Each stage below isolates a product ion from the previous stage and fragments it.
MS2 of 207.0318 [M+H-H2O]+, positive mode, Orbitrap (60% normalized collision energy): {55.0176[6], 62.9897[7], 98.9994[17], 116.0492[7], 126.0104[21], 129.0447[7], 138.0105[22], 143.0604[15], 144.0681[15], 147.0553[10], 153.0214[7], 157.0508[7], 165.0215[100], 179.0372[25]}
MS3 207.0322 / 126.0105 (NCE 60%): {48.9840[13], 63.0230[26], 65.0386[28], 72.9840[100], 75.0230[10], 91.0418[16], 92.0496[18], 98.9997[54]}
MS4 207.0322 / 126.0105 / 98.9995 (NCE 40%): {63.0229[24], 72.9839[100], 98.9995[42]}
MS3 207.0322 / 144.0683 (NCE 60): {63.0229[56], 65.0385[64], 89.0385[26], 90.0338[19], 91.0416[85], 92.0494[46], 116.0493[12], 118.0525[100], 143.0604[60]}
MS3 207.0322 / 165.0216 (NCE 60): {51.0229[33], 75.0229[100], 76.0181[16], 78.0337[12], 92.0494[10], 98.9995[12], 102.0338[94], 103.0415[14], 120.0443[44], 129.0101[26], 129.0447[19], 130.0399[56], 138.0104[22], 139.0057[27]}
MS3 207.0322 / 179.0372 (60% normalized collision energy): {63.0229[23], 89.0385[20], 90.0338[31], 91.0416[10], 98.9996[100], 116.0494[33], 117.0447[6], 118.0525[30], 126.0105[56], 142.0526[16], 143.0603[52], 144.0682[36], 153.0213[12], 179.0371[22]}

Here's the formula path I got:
C10H8ClN2O+, minus CClO gives C9H8N2+
C10H8ClN2O+, minus C2H2O gives C8H6ClN2+
C10H8ClN2O+, minus CO gives C9H8ClN2+
Which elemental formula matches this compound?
C10H9ClN2O2
Molecular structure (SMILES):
O=C(O)CCc1nc2c(Cl)cccc2[nH]1
